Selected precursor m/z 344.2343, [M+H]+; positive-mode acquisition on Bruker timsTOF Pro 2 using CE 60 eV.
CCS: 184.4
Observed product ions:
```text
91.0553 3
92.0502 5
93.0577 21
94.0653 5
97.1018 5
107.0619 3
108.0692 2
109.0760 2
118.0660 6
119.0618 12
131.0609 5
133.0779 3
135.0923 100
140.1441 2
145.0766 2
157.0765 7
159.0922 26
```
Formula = C20H29N3O2
Smiles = O=C(CN(C)C1CCC(C)CC1)N1c2ccccc2NC(=O)CC1C
